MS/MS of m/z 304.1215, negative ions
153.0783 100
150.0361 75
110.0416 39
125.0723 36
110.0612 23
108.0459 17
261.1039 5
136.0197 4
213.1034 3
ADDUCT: [M-H]-
NEUTRAL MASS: 305.1288
CANDIDATE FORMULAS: C14H16FN5O2 (-0.1 ppm), C13H23NO5S (-3.0 ppm), C17H15N5O (+3.7 ppm); 30 CHNOPSFCl formulas within 10 ppm
FORMULA: C14H16FN5O2
SMILES: O=C(Cn1nnnc1C1CCOCC1)Nc1cccc(F)c1
INSTRUMENT: Bruker timsTOF Pro 2
COLLISION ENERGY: 40 eV
CCS: 167.3
